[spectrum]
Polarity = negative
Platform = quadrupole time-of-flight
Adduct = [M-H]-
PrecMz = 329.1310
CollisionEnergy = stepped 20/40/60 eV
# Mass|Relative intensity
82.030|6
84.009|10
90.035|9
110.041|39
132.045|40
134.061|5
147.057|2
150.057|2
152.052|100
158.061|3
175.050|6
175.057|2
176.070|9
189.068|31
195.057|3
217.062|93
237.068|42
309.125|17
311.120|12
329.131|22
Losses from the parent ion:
C7H8 (toluene) to 237.068
Formula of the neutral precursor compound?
C18H19FN2O3
Does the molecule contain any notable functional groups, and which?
amide; alcohol; benzene ring; aryl fluoride
Elucidated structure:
CC(=O)Nc1ccc(F)c(C(=O)NCC(O)Cc2ccccc2)c1
Name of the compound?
5-acetamido-2-fluoro-N-(2-hydroxy-3-phenylpropyl)benzamide
